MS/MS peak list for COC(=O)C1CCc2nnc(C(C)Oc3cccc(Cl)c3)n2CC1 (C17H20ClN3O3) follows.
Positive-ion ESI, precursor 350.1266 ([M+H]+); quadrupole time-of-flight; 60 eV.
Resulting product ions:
95.0614; 3
108.0566; 2
110.0716; 2 <C5H8N3+>
111.0794; 2 <C7H11O+>
122.0723; 14
136.0879; 100
150.1036; 3
162.1037; 20
164.1193; 24
190.0983; 3 <C10H12N3O+>
222.1246; 16 <C11H16N3O2+>
